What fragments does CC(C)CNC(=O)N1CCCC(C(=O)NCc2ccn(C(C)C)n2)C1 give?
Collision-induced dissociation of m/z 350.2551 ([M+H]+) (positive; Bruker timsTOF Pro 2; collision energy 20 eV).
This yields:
81.045 : 3 "C4H5N2+"
123.092 : 55 "C7H11N2+"
211.145 : 37 "C11H19N2O2+"
233.177 : 3 "C13H21N4+"
251.187 : 78 "C13H23N4O+"
277.166 : 18 "C14H21N4O2+"
350.255 : 100 "C18H32N5O2+"
